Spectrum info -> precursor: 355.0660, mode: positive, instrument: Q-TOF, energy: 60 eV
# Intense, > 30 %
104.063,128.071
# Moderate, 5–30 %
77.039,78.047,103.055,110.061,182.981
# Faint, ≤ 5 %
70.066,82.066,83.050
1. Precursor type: [M+H]+
2. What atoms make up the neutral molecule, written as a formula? C15H19BrN2O3
3. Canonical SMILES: CC(NC(=O)CN1CCC(C(=O)O)C1)c1ccc(Br)cc1
